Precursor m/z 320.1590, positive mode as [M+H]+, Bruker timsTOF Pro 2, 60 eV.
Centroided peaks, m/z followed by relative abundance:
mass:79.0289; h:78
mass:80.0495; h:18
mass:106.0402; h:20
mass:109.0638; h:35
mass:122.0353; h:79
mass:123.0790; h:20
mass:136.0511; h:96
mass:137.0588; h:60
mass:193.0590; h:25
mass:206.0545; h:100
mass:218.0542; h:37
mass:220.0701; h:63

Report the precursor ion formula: C14H21F3N3O2+. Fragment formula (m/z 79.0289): C4H3N2+. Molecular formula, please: C14H20F3N3O2. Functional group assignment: aniline nitrogen, trifluoromethyl. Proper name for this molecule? 2-(propan-2-yl)-4-[6-(2,2,2-trifluoroethoxy)pyridazin-3-yl]-1,4-oxazepane. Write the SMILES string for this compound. CC(C)C1CN(c2ccc(OCC(F)(F)F)nn2)CCCO1.
